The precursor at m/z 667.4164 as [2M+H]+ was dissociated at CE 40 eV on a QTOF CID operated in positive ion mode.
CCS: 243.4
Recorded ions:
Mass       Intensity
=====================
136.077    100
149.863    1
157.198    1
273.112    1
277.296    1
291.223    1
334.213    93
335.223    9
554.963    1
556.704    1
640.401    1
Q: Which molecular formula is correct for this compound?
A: C18H27N3O3
Q: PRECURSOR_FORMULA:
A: C36H55N6O6+
Q: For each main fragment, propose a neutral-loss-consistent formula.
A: 334.213 C18H28N3O3+, 136.077 C8H10NO+
Q: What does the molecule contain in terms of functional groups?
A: amide; piperidine
Q: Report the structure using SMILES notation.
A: C(C)c1c(C(=O)N2CCC(C3CCC(C(N)=O)O3)CC2)ccn1C
